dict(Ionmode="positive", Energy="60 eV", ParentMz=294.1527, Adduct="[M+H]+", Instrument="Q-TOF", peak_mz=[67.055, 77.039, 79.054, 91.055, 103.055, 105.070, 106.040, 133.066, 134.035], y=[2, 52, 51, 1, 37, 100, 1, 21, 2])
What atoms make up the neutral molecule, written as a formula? C16H23NO2S. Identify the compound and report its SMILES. CSC1(CNC(=O)c2ccc(C)cc2C)CCOCC1.
